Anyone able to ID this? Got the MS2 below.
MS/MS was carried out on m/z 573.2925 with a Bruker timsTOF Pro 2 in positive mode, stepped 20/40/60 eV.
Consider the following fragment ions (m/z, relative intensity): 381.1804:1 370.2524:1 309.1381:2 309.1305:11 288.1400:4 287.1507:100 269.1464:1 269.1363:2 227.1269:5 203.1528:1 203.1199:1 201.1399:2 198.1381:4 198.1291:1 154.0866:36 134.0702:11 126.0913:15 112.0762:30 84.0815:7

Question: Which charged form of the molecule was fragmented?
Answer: [2M+H]+
Question: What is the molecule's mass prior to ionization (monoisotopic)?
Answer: 286.1430
Question: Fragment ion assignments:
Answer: 287.1507 C15H19N4O2+; 154.0866 C8H12NO2+; 134.0702 C7H8N3+; 126.0913 C7H12NO+; 112.0762 C6H10NO+
Question: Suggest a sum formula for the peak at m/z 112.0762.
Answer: C6H10NO+
Question: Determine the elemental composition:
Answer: C15H18N4O2
Question: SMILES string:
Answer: CC(=O)N1CCCC(C(=O)Nc2ccc3c[nH]nc3c2)C1
Question: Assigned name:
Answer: 1-acetyl-N-(2H-indazol-6-yl)piperidine-3-carboxamide
